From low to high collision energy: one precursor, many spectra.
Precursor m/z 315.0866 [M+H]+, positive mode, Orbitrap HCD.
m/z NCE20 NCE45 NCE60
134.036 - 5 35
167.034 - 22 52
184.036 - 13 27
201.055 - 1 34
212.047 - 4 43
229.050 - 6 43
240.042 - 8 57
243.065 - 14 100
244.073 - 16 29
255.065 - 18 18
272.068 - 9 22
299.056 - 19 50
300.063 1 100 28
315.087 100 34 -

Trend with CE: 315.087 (C17H15O6+) dominant early, 243.065 (C14H11O4+) dominant late.
1. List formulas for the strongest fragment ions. 300.063 C16H12O6+, 299.056 C16H11O6+, 272.068 C15H12O5+, 255.065 C15H11O4+, 243.065 C14H11O4+, 240.042 C14H8O4+, 134.036 C8H6O2+
2. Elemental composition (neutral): C17H14O6
3. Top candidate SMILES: COc1ccc(-c2coc3cc(O)c(OC)cc3c2=O)cc1O
4. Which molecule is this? Odoratin
5. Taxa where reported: Dipteryx odorata, Astragalus mongholicus and 4 more
